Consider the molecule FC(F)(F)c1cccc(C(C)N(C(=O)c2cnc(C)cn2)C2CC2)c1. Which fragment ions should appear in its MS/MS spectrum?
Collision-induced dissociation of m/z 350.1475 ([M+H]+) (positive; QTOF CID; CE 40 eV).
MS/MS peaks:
m/z          height       assignment
======================================
95.061       999          C5H7N2+
228.101      596          C12H13F3N+
150.065      346          C7H8N3O+
160.087      201          C9H10N3+
173.057      201          C9H8F3+
153.051      180          C9H7F2+
133.076      176
93.046       170
133.046      157
135.091      140
109.076      115
150.070      109
122.083      87
161.071      79           C9H9N2O+
149.096      77
116.107      71
155.065      56           C9H9F2+
159.042      41           C8H6F3+
68.049       39           C4H6N+
149.070      36           C8H9N2O+
Ion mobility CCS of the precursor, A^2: 253.3
